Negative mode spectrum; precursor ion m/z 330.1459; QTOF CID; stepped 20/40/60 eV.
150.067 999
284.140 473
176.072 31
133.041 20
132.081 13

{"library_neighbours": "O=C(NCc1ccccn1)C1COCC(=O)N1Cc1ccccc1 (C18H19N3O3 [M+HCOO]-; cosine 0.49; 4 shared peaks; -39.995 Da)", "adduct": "[M+HCOO]-", "formula": "C16H19N3O2", "fragments": "284.140 C16H18N3O2-, 176.072 C10H10NO2-, 150.067 C7H8N3O-", "neutral_losses": "CH2O2 (formic acid from the adduct) to 284.140", "smiles": "O=C(NCc1ccncc1)NC(CO)Cc1ccccc1"}
